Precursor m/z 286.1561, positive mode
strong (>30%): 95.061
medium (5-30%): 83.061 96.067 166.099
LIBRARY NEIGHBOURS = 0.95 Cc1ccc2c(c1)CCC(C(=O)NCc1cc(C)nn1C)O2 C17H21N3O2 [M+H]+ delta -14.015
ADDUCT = [M+H]+
NEUTRAL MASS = 285.1477
CANDIDATE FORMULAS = C13H20FN3O3 (-0.2 ppm), C16H19N3O2 (+3.8 ppm), C8H23N5O4S (+6.1 ppm), C13H20F5N (-9.7 ppm); 21 CHNOPSFCl formulas within 10 ppm
FORMULA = C16H19N3O2
PRECURSOR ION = C16H20N3O2+
SMILES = Cn1cncc1CNC(=O)C1CCc2cc(C)ccc2O1
INSTRUMENT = Bruker timsTOF Pro 2
COLLISION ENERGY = 60 eV
